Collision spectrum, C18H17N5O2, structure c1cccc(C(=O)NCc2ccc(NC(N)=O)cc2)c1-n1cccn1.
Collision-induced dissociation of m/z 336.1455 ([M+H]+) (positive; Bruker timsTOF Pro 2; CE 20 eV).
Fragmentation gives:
#m/z, rel. int., Ion
106.066, 9, C7H8N+
149.072, 30, C8H9N2O+
171.056, 100, C10H7N2O+
188.082, 4, C10H10N3O+
